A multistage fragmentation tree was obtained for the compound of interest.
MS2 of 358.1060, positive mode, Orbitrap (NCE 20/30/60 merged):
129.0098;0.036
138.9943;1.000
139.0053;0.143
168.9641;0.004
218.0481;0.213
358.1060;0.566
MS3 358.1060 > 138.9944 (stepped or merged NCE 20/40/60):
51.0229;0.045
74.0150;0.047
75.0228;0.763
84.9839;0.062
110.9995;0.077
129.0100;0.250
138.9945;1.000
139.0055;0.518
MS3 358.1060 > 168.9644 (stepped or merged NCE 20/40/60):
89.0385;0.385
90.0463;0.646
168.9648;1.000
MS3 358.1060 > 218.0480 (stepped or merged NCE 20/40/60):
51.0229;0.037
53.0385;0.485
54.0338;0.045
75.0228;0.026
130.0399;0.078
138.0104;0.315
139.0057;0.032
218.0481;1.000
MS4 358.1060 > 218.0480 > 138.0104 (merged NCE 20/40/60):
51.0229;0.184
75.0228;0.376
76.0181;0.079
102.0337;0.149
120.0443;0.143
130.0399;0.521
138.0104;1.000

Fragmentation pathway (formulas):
C17H17ClN5O2+ -(C10H13N5O)-> C7H4ClO+
C17H17ClN5O2+ -(C6H8N2O2)-> C11H9ClN3+ -(C4H4N2)-> C7H5ClN+
Q: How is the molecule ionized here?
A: [M+H]+
Q: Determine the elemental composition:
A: C17H16ClN5O2
Q: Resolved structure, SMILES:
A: Cc1cc(NC(=O)c2ccccc2Cl)n(-c2nc(=O)c(C)c(C)[nH]2)n1
